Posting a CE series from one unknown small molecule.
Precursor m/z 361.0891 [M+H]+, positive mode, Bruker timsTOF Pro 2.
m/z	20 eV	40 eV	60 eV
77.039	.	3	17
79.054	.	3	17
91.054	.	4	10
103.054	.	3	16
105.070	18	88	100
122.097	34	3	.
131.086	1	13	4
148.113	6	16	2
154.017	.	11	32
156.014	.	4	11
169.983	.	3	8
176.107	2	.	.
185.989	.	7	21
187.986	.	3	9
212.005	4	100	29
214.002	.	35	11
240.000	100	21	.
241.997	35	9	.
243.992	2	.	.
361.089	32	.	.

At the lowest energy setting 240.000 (C9H7ClN3OS+) is the base peak; at the highest, 105.070 (C8H9+) is.
Which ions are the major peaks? 240.000 C9H7ClN3OS+; 212.005 C8H7ClN3S+; 185.989 C6H5ClN3S+; 154.017 C6H5ClN3+; 148.113 C10H14N+; 122.097 C8H12N+; 105.070 C8H9+; 103.054 C8H7+
Give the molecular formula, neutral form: C17H17ClN4OS
Best-matching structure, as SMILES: CC(Sc1nc2cc(Cl)cnc2[nH]1)C(=O)NCCc1ccccc1
